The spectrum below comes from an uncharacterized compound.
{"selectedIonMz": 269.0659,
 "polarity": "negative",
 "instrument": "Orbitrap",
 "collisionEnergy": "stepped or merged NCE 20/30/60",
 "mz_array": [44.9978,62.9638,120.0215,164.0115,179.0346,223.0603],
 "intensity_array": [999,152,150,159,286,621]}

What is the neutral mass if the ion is [M+HCOO]-? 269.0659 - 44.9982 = 224.0677 Da.
Entry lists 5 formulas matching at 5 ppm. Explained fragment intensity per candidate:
C6H13ClN4O3 +0.4 ppm, 94%
C11H12O5 -3.5 ppm, 94%
C7H8F4N4 -3.6 ppm, 75%
Tie-break: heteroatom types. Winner C11H12O5 (-3.5 ppm, RDBE 6); runner-up C6H13ClN4O3 needs more element kinds.
Explained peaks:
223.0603 C11H11O5-, loss of formic acid from the adduct (CH2O2)
179.0346 C9H7O4-, loss of C3H6O3
164.0115 C8H4O4-, loss of C4H9O3
120.0215 C7H4O2-, loss of C5H9O5
44.9978 CHO2-, loss of C11H12O5
Substructure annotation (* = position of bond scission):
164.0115 *OC(=O)c1c(*)cc(OC)cc1O
120.0215 *c1cc(OC)cc(O)c1*
Structure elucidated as COc1cc(O)c2c(c1)C(O)C(C)OC2=O; its formula is C11H12O5.
Which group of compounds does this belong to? 2-benzopyrans
